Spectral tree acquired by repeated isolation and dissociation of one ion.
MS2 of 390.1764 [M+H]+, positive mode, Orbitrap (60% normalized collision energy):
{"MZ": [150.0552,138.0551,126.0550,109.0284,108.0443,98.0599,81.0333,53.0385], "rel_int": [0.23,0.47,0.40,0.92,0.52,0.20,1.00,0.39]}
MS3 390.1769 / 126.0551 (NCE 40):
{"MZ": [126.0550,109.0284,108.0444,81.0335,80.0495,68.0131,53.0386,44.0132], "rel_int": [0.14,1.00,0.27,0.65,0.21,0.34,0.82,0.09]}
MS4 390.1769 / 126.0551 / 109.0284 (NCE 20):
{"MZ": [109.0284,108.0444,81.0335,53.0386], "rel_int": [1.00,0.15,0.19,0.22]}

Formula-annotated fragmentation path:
C17H28NO9+, minus C11H20O7 gives C6H8NO2+, minus H3N gives C6H5O2+
1. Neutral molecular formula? C17H27NO9
2. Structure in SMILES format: CC(=O)NC1C(OC(C)C)OC(COC(C)=O)C(OC(C)=O)C1OC(C)=O
